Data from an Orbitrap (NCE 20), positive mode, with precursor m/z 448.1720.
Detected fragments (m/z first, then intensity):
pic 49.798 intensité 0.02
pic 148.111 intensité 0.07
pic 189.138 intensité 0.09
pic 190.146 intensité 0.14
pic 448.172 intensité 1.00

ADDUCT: [M+H]+
PRECURSOR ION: C22H30N3O3S2+
FRAGMENTS: 190.146 C12H18N2+, 189.138 C12H17N2+, 148.111 C10H14N+
FORMULA: C22H29N3O3S2
SMILES: S(=O)(=O)(c1cc2c(s1)CCN(C(=O)CC)C2)N1CCN(c2cc(C)ccc2C)CC1
NAME: 1-(2-{[4-(2,5-DIMETHYLPHENYL)PIPERAZIN-1-YL]SULFONYL}-4H,5H,6H,7H-THIENO[3,2-C]PYRIDIN-5-YL)PROPAN-1-ONE
